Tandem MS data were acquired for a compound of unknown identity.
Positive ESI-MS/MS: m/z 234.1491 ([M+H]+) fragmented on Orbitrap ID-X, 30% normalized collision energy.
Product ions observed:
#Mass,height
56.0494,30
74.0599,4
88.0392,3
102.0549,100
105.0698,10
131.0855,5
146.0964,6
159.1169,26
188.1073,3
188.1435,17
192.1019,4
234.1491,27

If [M+H]+ is correct, the neutral compound is 234.1491 - 1.0073 = 233.1418 Da.
Q: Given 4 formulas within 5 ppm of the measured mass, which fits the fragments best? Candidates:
C14H19NO2 +1.0 ppm, 100%
C11H20FNO3 -3.9 ppm, 66%
C9H20ClN5 +4.7 ppm, 16%
Annotation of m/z 159.1169 as C12H15+ requires C14H19NO2; C11H20FNO3 cannot supply it.
In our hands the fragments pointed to C14H19NO2: +1.0 ppm, RDBE 6.
Here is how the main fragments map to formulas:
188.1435 C13H18N+, loss of formic acid (or H2O + CO) (CH2O2)
159.1169 C12H15+, loss of glycine (C2H5NO2)
105.0698 C8H9+, loss of C6H11NO2
102.0549 C4H8NO2+, loss of C10H12
56.0494 C3H6N+, loss of C11H14O2
Formula C14H19NO2 - structure Cc1ccccc1C1CC(C)N(CC(=O)O)C1.
